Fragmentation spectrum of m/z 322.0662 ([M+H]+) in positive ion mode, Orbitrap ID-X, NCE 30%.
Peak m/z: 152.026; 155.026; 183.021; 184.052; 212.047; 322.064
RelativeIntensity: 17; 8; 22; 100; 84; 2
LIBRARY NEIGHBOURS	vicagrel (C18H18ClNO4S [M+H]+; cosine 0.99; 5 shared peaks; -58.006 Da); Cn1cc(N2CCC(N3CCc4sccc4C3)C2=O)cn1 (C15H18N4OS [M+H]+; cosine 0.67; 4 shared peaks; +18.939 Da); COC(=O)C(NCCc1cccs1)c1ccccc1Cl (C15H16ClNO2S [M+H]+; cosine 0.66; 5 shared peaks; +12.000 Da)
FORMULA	C16H16ClNO2S
PRECURSOR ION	C16H17ClNO2S+
FRAGMENTS	212.047 C10H11ClNO2+; 184.052 C9H11ClNO+; 183.021 C9H8ClO2+; 155.026 C8H8ClO+; 152.026 C8H7ClN+
SMILES	C(C(=O)OC)(c1ccccc1Cl)N1CCc2ccsc2C1
